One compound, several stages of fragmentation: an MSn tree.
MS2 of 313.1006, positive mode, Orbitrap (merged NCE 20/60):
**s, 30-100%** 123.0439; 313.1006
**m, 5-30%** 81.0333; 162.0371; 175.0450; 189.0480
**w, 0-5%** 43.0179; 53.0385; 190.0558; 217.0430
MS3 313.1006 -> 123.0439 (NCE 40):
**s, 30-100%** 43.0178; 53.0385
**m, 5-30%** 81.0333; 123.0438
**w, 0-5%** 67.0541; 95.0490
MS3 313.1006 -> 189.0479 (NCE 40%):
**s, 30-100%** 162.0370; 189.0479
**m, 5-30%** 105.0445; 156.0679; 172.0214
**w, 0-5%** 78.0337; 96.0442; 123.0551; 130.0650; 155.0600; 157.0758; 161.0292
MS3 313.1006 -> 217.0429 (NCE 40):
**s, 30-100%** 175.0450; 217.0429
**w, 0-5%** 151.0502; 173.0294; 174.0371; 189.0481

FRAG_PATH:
C17H17N2O2S+ -(C10H10N2S)-> C7H7O2+
C17H17N2O2S+ -(C7H8O2)-> C10H9N2S+
C17H17N2O2S+ -(C6H8O)-> C11H9N2OS+
Ion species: [M+H]+. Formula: C17H16N2O2S. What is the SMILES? Cc1cc(C(=O)NCc2ccnc(-c3ccsc3)c2)c(C)o1.
